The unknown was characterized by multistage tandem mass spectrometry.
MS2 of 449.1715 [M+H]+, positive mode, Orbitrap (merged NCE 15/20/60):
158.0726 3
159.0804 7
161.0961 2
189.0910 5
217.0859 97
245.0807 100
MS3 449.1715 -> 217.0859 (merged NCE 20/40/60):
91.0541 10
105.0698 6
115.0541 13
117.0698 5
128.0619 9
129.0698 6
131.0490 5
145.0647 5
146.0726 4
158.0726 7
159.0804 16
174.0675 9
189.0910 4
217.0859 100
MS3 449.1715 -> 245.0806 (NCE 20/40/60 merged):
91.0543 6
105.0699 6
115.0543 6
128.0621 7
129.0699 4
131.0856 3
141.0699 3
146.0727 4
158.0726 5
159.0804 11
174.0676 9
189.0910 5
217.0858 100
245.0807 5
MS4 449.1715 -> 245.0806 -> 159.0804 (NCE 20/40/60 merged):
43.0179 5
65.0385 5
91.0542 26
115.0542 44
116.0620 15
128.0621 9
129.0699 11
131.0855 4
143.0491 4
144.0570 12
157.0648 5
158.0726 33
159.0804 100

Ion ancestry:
C25H25N2O6+ -(C12H12N2O3)-> C13H13O3+
C25H25N2O6+ -(C11H12N2O2)-> C14H13O4+ -(C3H2O3)-> C11H11O+
formula	C25H24N2O6
name	EiM07-29535
smiles	COc1cc(C)cc2oc(=O)c(CC(=O)NC(Cc3c[nH]c4ccccc34)C(=O)O)c(C)c12
